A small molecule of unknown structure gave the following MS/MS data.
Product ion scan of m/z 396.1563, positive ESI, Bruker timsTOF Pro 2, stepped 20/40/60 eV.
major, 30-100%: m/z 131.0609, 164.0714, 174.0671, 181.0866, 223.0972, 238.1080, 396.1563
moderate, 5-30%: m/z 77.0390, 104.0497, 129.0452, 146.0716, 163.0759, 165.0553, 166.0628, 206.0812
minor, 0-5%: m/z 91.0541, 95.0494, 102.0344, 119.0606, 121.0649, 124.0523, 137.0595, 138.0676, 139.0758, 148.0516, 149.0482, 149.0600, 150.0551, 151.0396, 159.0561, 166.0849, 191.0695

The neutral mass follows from [M+H]+ as 396.1563 - 1.0073 = 395.1490 Da.
Even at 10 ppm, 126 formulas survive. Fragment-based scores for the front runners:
C14H21N9O3S +0.5 ppm, 100%
C18H22FN3O6 -0.6 ppm, 100%
C21H21N3O5 +2.3 ppm, 100%
C19H23F2N3O2S +2.8 ppm, 99%
Candidate C21H21N3O5 preferred (+2.3 ppm, RDBE 13); candidates such as C14H21N9O3S achieve the same coverage only with more heteroatom kinds.
Taking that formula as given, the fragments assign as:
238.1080 C12H16NO4+, loss of C9H6N2O
223.0972 C12H15O4+, loss of C9H7N3O
181.0866 C10H13O3+, loss of C11H9N3O2
174.0671 C9H8N3O+, loss of C12H14O4
164.0714 C9H10NO2+, loss of C12H12N2O3
163.0759 C10H11O2+, loss of C11H11N3O3
146.0716 C8H8N3+, loss of C13H14O5
131.0609 C8H7N2+, loss of C13H15NO5
129.0452 C8H5N2+, loss of C13H17NO5
Fragment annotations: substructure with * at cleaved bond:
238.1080 *NC(CC(=O)OC)c1ccc(OC)c(OC)c1
223.0972 *C(CC(=O)OC)c1ccc(OC)c(OC)c1
174.0671 *NC(=O)c1cnc2ccccc2n1
164.0714 *NC(*)c1ccc(OC)c(OC)c1
The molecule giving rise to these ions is C(=O)(CC(NC(=O)c1cnc2ccccc2n1)c1ccc(OC)c(OC)c1)OC (C21H21N3O5).
